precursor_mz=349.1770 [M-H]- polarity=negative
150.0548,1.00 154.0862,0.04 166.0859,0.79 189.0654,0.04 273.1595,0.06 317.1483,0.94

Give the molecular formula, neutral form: C18H26N2O5
Functional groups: ester, amide, methoxy, benzene ring
Report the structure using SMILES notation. COC(=O)C(CC(C)C)NC(=O)CCNC(=O)c1ccc(OC)cc1
Which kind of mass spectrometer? Orbitrap ID-X
Which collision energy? NCE 15%
